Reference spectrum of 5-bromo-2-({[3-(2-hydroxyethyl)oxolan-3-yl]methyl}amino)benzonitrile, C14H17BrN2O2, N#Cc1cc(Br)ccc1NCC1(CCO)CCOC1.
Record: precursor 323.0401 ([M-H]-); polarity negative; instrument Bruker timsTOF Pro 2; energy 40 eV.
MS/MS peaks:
+++, above 30% of base peak: m/z 78.920 [Br-]
++, 5-30%: m/z 183.092 [C12H11N2-],323.040 [C14H16BrN2O2-],194.956 [C7H4BrN2-]
Collision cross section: 165.8
